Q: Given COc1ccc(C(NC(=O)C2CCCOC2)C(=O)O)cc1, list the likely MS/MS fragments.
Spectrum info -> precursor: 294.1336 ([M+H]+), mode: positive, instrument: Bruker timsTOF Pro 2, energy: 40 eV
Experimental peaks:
S [above 30% of base peak]: 137.0604 [C8H9O2+], 165.0551 [C9H9O3+], 109.0652 [C7H9O+]. M [5-30%]: 94.0415 [C6H6O+], 136.0763 [C8H10NO+], 77.0390 [C6H5+]. W [below 5%]: 85.0650 [C5H9O+].
